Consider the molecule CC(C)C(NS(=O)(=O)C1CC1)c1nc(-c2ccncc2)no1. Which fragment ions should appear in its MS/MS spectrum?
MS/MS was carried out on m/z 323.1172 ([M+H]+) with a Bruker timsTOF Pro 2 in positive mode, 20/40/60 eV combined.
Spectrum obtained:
[
(323.1184 100) <C14H19N4O3S+>
(175.0624 30) <C8H7N4O+>
(148.0512 6) <C7H6N3O+>
(121.0403 20) <C6H5N2O+>
(105.0455 61) <C6H5N2+>
]
